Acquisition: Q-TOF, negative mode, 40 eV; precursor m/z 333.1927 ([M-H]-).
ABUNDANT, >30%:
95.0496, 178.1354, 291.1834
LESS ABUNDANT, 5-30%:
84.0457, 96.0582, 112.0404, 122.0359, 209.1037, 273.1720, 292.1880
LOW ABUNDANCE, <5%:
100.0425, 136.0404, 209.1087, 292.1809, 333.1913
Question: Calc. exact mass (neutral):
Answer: 334.2005
Question: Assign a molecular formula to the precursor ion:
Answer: C17H25N4O3-
Question: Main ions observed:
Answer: 291.1834 C15H23N4O2-; 273.1720 C15H21N4O-; 209.1037 C9H13N4O2-; 178.1354 C10H16N3-; 122.0359 C5H4N3O-; 96.0582 C4H6N3-; 95.0496 C6H7O-; 84.0457 C4H6NO-
Question: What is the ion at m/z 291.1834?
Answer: C15H23N4O2-
Question: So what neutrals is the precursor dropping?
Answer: C2H2O (ketene) to 291.1834
Question: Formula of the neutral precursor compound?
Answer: C17H26N4O3
Question: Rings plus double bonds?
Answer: 7
Question: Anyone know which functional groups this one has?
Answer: amide; alcohol; pyrrolidine; pyrazole
Question: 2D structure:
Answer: CC(=O)N1CC(O)CC1C(=O)Nc1cc(C)n(C2CCCCC2)n1
Question: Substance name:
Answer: (2R,4R)-1-acetyl-N-(1-cyclohexyl-5-methyl-1H-pyrazol-3-yl)-4-hydroxypyrrolidine-2-carboxamide
